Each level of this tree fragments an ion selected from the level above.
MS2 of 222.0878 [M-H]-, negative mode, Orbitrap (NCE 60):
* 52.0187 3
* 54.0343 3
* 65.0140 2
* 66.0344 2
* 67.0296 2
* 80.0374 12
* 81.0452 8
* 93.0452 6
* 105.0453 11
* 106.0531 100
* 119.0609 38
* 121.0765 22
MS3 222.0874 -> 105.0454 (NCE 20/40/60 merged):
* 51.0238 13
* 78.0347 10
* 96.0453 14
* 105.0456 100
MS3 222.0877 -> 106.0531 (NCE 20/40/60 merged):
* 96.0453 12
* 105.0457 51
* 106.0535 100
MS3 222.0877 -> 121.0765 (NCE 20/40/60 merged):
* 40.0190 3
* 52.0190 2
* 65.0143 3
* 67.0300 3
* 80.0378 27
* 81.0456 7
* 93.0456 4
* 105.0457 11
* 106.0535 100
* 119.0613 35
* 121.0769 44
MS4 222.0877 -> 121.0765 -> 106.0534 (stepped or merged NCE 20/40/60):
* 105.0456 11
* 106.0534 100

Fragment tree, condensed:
C10H12N3O3- -(C4H7NO3)-> C6H5N2-
C10H12N3O3- -(C4H6NO3)-> C6H6N2-
C10H12N3O3- -(C3H3NO3)-> C7H9N2- -(CH3)-> C6H6N2-
So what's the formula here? C10H13N3O3
Identify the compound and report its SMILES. CN1C(=O)CC(C(=O)O)C1c1ccnn1C
Any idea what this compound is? 1-methyl-2-(1-methyl-1H-pyrazol-5-yl)-5-oxopyrrolidine-3-carboxylic acid
